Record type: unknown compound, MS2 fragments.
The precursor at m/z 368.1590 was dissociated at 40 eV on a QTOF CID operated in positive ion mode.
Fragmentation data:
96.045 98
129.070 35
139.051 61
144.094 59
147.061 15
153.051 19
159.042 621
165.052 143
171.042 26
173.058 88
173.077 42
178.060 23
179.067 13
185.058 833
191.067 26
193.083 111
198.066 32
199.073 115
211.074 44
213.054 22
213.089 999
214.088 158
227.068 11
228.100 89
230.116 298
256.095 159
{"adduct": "[M+H]+", "neutral_mass": "367.1508", "fragments": "256.095 C13H13F3NO+; 230.116 C12H15F3N+; 228.100 C12H13F3N+; 213.089 C12H12F3+; 199.073 C11H10F3+; 185.058 C10H8F3+; 159.042 C8H6F3+; 96.045 C5H6NO+", "formula": "C18H20F3N3O2", "rdbe": "9", "smiles": "Cc1cc(CNC(=O)N2CCC(c3ccc(C(F)(F)F)cc3)CC2)no1", "name": "N-[(5-methyl-1,2-oxazol-3-yl)methyl]-4-[4-(trifluoromethyl)phenyl]piperidine-1-carboxamide"}
